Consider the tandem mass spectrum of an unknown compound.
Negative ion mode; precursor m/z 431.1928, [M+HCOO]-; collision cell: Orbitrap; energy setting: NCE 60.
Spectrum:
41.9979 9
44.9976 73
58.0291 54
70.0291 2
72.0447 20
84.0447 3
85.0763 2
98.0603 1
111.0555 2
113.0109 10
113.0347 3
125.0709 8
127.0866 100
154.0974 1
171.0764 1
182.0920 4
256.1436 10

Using [M+HCOO]-, the arithmetic 431.1928 - 44.9982 gives 386.1946 Da for M.
formula_candidates=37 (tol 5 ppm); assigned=C20H26N4O4; error=-2.1 ppm; rdbe=10
Going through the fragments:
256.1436 C15H18N3O-, loss of C6H9NO5
182.0920 C8H12N3O2-, loss of C13H15NO4
127.0866 C6H11N2O-, loss of C15H16N2O5
125.0709 C6H9N2O-, loss of C15H18N2O5
72.0447 C3H6NO-, loss of C18H21N3O5
58.0291 C2H4NO-, loss of C19H23N3O5
44.9976 CHO2-, loss of C20H26N4O4
41.9979 CNO-, loss of C20H27N3O5; cyanate
These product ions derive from COC(=O)C(C)NC(=O)N1CCN(C(=O)CCc2c[nH]c3ccccc23)CC1, molecular formula C20H26N4O4.
